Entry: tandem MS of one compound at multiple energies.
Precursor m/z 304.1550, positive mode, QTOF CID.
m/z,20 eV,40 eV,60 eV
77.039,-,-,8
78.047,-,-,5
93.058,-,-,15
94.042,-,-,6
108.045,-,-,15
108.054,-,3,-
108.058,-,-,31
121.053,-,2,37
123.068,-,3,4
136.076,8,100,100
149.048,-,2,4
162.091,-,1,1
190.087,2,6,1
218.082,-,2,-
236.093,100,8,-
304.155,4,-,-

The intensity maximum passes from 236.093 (C12H14NO4+) at low energy to 136.076 (C8H10NO+) at high energy.
Note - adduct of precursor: [M+H]+. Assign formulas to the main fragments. 236.093 C12H14NO4+, 136.076 C8H10NO+, 121.053 C7H7NO+, 108.058 C7H8O+, 108.045 C6H6NO+, 93.058 C6H7N+. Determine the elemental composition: C17H21NO4. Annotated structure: COc1ccc(N2CC(C(=O)OC(C)C3CC3)CC2=O)cc1.
